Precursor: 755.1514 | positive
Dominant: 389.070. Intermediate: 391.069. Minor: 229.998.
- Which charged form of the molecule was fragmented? [2M+Na]+
- If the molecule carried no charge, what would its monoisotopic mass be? 366.0805
- Deduce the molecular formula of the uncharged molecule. C17H19ClN2O3S
- Instrument: Bruker timsTOF Pro 2
- CE: 60 eV
- CCS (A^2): 253.6
